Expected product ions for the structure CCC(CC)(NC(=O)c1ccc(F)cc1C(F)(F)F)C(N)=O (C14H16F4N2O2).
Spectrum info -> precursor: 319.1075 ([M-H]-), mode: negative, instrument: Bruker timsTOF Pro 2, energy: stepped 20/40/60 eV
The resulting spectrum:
Strong (30-100%) | 163.0181,319.1075,155.0831
Medium (5-30%) | 143.0115,123.0053,111.0203,126.0436
Weak (0-5%) | 102.9992,299.1015,259.0887
Ion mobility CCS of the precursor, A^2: 163.3
